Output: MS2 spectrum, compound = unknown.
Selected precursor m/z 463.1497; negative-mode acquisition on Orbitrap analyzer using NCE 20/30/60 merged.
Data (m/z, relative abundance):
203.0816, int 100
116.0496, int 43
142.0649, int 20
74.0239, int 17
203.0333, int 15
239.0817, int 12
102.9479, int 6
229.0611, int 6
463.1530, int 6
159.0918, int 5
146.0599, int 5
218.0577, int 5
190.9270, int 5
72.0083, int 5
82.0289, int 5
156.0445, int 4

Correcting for [M-H]-, the parent compound comes out at 463.1497 + 1.0073 = 464.1570 Da.
How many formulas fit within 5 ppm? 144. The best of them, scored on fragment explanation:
C18H21FN8O6 +0.4 ppm, 96%
C15H26Cl2N10O3 +0.7 ppm, 96%
C25H24N2O7 -3.0 ppm, 96%
Equal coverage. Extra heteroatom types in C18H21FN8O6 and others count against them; C25H24N2O7 stands (-3.0 ppm, RDBE 15).
Subformula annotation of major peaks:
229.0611 C12H9N2O3-, loss of C13H14O4
218.0577 C12H10O4-, loss of C13H13N2O3
203.0816 C11H11N2O2-, loss of C14H12O5
203.0333 C11H7O4-, loss of C14H16N2O3
159.0918 C10H11N2-, loss of C15H12O7
142.0649 C10H8N-, loss of C15H15NO7
116.0496 C8H6N-, loss of C17H17NO7
74.0239 C2H4NO2-, loss of C23H19NO5; glycinate
72.0083 C2H2NO2-, loss of C23H21NO5
Explained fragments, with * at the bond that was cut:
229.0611 *C(=O)NC(Cc1c[nH]c2ccccc12)C(=O)O
218.0577 *c1c(C)c2cc(OC)c(OC)cc2oc1=O
203.0816 *NC(Cc1c[nH]c2ccccc12)C(=O)O
159.0918 *NC(*)Cc1c[nH]c2ccccc12
ID: COc1cc2oc(=O)c(CC(=O)NC(Cc3c[nH]c4ccccc34)C(=O)O)c(C)c2cc1OC  FORMULA: C25H24N2O7
Spatial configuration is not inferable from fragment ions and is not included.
